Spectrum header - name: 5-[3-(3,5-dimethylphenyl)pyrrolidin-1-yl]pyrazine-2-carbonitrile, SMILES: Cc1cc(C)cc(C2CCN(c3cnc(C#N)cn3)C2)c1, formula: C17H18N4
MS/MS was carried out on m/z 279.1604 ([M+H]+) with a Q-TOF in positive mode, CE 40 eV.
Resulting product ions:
peak_mz: [133.051, 106.040, 144.094, 129.070, 104.025, 119.086, 131.086, 159.118, 105.070, 77.014, 79.030, 91.055, 117.070, 142.078, 159.067, 143.086, 115.055, 128.063]
RelativeIntensity: [100, 37, 16, 14, 11, 10, 9, 7, 6, 5, 5, 4, 4, 4, 2, 2, 2, 2]
